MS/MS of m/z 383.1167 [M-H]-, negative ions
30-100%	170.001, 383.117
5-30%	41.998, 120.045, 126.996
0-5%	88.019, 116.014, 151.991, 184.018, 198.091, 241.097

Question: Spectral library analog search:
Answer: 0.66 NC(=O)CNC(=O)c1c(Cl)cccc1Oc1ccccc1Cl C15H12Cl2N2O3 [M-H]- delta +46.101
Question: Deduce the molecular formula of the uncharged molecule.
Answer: C21H21ClN2O3
Question: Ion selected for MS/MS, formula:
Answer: C21H20ClN2O3-
Question: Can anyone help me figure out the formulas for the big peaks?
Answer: 241.097 C14H13N2O2-; 198.091 C13H12NO-; 170.001 C7H5ClNO2-; 151.991 C7H3ClNO-; 126.996 C6H4ClO-; 120.045 C7H6NO-; 41.998 CNO-
Question: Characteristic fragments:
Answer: 41.998 = cyanate
Question: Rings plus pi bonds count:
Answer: 12
Question: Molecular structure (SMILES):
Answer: COc1cc(Cl)ccc1C(=O)N1CC2CC(NC(=O)c3ccccc3)C1C2
Question: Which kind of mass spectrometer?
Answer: Orbitrap ID-X, MSn scans merged into one pseudo-MS2
Question: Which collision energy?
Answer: NCE 20/40/45/60 merged
